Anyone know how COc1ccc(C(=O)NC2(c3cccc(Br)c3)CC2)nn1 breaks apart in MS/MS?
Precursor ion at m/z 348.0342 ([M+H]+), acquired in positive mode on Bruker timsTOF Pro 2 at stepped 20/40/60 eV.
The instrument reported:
81.0448:23 [C4H5N2+]
109.0400:65 [C5H5N2O+]
115.0549:30 [C9H7+]
116.0624:59 [C9H8+]
136.0512:17 [C6H6N3O+]
137.0352:100 [C6H5N2O2+]
154.0618:13 [C6H8N3O2+]
348.0347:45 [C15H15BrN3O2+]
CCS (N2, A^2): 176.8
